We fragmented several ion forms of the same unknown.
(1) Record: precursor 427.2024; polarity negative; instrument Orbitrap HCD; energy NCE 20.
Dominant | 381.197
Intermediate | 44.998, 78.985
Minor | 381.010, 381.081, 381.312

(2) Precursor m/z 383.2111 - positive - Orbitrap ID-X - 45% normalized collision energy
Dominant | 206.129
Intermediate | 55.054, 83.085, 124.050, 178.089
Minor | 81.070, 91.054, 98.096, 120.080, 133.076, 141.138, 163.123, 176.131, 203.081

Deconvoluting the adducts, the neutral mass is 382.2042 from 427.2024 as [M+HCOO]-, 382.2038 from 383.2111 as [M+H]+.
Formula: C18H30N4O3S
Fragments: from the [M+HCOO]- precursor, 381.197 C18H29N4O3S-; 78.985 CH3O2S-
Smiles: Cn1cc(NC(=O)N2CCCC(CS(C)(=O)=O)C2)c(C2CCCCC2)n1
